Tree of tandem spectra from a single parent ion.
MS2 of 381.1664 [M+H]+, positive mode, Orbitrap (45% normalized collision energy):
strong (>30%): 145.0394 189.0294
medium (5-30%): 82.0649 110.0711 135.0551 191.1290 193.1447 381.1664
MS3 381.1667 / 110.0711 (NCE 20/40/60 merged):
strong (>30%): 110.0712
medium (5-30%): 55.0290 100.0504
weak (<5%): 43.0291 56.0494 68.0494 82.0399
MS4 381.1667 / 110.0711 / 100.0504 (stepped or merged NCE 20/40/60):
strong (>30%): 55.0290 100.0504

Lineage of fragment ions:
C19H21N6O3+, minus C14H13N3O3 gives C5H8N3+
Question: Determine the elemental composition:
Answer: C19H20N6O3
Question: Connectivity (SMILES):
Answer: O=C(c1cccc(-c2noc(=O)[nH]2)c1)N1CCC(c2nnc3n2CCC3)CC1
